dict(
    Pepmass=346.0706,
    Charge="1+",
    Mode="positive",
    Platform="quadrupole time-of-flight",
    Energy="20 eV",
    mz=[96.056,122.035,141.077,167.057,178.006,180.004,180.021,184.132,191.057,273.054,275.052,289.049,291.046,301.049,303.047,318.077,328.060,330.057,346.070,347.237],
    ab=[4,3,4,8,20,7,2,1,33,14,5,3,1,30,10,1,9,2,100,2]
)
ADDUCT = [M+H]+
FORMULA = C15H12ClN5O3
NAME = N-[1-(carbamoylmethyl)-1H-pyrazol-3-yl]-3-(3-chlorophenyl)-1,2-oxazole-5-carboxamide
SMILES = c1(C(=O)Nc2ccn(CC(N)=O)n2)cc(-c2cccc(Cl)c2)no1
